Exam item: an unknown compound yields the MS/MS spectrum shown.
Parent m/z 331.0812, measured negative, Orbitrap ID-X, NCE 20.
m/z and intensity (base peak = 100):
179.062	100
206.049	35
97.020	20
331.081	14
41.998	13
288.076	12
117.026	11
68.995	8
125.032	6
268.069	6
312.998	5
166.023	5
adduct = [M-H]-
precursor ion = C13H11F4N4O2-
diagnostic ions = 41.998 = cyanate
formula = C13H12F4N4O2
rdbe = 8
smiles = c1cc(CNC(=O)Cn2nc(C(F)(F)F)n(C)c2=O)ccc1F
